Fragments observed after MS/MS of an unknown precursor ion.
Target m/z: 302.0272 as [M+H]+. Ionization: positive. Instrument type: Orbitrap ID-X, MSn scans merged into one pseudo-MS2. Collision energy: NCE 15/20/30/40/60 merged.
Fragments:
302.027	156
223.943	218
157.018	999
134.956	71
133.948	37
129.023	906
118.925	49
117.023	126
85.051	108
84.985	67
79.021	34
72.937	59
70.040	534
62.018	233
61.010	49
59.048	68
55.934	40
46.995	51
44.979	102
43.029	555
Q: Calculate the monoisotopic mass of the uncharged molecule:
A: 301.0200
Q: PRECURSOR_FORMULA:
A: C10H10ClFN5OS+
Q: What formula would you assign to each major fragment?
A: 157.018 C4H5N4OS+, 129.023 C3H5N4S+, 117.023 C2H5N4S+, 85.051 C2H5N4+, 70.040 C2H4N3+
Q: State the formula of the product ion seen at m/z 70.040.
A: C2H4N3+
Q: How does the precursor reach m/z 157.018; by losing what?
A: C6H5ClFN
Q: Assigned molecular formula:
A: C10H9ClFN5OS
Q: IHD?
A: 8
Q: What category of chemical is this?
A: Benzenoids > Benzene and substituted derivatives > Anilides
Q: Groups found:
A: amide; thioether; benzene ring; aryl fluoride; aryl chloride
Q: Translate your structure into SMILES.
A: Nc1nc(SCC(=O)Nc2ccc(F)c(Cl)c2)n[nH]1
